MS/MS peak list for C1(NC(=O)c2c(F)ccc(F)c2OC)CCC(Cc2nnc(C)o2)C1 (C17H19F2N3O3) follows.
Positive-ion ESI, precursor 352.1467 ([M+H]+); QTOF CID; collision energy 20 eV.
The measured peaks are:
strong (>30%): 352.1471 [C17H20F2N3O3+] 165.1030 171.0256 [C8H5F2O2+]
medium (5-30%): 227.0633
weak (<5%): 188.0527 [C8H8F2NO2+]
